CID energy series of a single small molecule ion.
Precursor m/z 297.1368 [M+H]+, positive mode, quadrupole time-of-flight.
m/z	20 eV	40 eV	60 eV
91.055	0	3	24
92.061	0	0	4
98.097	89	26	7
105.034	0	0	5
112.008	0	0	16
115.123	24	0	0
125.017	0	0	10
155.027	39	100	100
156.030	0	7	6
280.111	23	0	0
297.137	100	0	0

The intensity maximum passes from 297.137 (C15H22ClN2O2+) at low energy to 155.027 (C8H8ClO+) at high energy.
Question: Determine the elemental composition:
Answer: C15H21ClN2O2
Question: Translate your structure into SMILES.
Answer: Clc1cc(OC)ccc1CC(=O)N1CCC(N)CC1C
